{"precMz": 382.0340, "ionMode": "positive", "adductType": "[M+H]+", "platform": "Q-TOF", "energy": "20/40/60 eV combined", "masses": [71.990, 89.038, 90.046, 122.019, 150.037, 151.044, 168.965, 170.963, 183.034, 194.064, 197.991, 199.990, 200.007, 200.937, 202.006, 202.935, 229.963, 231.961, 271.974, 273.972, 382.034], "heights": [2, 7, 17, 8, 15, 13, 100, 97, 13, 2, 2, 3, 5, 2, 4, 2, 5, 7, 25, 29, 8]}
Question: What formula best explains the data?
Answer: C14H16BrN5OS
Question: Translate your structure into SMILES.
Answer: CN(Cc1ccccc1Br)C(=O)CSc1nnnn1C1CC1
